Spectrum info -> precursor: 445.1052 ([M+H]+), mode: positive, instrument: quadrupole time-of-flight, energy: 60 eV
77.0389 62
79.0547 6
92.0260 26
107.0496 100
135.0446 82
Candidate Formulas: C19H19F3N2O5S (+2.8 ppm), C12H22FN6O7PS (-2.9 ppm), C16H24Cl2F2N4O2S (+3.2 ppm), C17H17ClN10OS (-3.8 ppm), C13H17ClN10O6 (-9.4 ppm); 342 CHNOPSFCl formulas within 10 ppm
Formula: C19H19F3N2O5S
Fragments: 107.0496 C7H7O+; 92.0260 C6H4O+; 79.0547 C6H7+; 77.0389 C6H5+
Smiles: N1(C(=O)c2cccc(OC)c2)CCN(S(=O)(=O)c2ccc(OC(F)(F)F)cc2)CC1
